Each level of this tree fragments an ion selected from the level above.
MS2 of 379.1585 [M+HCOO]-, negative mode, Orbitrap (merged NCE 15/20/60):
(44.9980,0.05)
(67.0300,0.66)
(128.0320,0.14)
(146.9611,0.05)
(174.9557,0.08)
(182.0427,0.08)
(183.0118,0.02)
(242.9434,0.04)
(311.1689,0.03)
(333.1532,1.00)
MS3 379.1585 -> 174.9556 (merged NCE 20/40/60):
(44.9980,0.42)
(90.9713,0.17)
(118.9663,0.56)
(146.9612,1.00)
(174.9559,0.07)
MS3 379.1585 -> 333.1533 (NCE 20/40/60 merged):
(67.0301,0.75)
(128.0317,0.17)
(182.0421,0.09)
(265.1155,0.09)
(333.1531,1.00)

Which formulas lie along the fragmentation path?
C18H21F2N4O3- -(CH2O2)-> C17H19F2N4O-
Question: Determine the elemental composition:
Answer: C17H20F2N4O
Question: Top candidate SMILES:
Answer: C1CCN(C(C)C(=O)Nc2ccc(F)c(F)c2)CC1n1cccn1
